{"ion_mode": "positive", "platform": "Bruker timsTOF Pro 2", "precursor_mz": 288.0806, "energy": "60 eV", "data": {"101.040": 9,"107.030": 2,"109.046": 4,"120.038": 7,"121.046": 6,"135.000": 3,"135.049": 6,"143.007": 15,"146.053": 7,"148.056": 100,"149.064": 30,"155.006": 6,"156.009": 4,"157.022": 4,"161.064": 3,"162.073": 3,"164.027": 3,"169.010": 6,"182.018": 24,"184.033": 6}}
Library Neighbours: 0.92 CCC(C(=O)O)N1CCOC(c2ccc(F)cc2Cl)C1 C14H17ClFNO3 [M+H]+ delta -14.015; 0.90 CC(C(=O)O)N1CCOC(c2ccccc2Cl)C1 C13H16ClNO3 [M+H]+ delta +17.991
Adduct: [M+H]+
Formula: C13H15ClFNO3
Diagnostic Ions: 109.046 = fluorobenzyl
Groups: carboxylic acid, tertiary amine, benzene ring, morpholine, aryl fluoride, aryl chloride
Smiles: CC(C(=O)O)N1CCOC(c2ccc(F)c(Cl)c2)C1
